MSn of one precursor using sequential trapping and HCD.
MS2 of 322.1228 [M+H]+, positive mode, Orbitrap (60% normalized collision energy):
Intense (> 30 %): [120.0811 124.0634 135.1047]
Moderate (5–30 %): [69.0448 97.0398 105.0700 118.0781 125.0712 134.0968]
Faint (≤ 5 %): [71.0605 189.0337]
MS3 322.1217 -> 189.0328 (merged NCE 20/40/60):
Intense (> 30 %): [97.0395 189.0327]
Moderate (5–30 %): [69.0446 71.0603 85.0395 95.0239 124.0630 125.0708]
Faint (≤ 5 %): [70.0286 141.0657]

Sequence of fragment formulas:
C15H20N3O3S+ -(C9H11N)-> C6H9N2O3S+
1. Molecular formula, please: C15H19N3O3S
2. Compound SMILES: Cc1cccc(N(C)S(=O)(=O)c2cnn3c2OCCC3)c1C
